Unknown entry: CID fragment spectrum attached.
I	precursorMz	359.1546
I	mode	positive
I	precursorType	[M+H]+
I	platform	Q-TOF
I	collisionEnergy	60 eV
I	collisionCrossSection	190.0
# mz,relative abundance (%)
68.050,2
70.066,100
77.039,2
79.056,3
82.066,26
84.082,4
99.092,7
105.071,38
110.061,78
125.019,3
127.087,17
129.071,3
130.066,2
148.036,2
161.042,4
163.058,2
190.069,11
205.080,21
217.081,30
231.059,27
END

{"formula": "C18H22N4O2S", "smiles": "Cc1cccc(Cc2cnc(NC(=O)CN3CCCC3C(N)=O)s2)c1", "name": "1-[({5-[(3-methylphenyl)methyl]-1,3-thiazol-2-yl}carbamoyl)methyl]pyrrolidine-2-carboxamide"}
